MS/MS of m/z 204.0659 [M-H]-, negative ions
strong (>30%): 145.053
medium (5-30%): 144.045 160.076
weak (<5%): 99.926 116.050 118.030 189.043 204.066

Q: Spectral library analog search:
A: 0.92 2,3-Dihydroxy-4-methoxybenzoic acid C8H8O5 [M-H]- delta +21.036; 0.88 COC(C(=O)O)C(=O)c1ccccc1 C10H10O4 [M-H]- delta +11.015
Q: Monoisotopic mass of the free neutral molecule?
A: 205.0739
Q: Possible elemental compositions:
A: C6H12ClN5O (+0.7 ppm), C9H13F2NS (-2.4 ppm), C11H11NO3 (-3.5 ppm); 5 CHNOPSFCl formulas within 5 ppm
Q: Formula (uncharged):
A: C11H11NO3
Q: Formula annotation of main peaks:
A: 160.076 C10H10NO-, 145.053 C9H7NO-, 144.045 C9H6NO-
Q: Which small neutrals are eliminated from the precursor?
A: CO2 (carbon dioxide) to 160.076
Q: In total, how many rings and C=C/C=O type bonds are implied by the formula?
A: 7
Q: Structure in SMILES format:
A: COc1ccc2[nH]c(C)c(C(=O)O)c2c1
Q: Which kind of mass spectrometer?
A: Orbitrap ID-X, MSn scans merged into one pseudo-MS2
Q: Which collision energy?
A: merged NCE 20/30/40/60
